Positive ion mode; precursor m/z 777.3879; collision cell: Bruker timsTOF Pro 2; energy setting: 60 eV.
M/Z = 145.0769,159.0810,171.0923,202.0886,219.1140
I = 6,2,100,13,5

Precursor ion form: [2M+H]+. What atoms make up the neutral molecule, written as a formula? C23H24N4O2. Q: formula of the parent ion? C46H49N8O4+. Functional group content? phenol, urea, benzene ring, pyrazole. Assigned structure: c1cnn(-c2ccc(C(C)NC(=O)N3CC=C(c4ccc(O)cc4)CC3)cc2)c1.
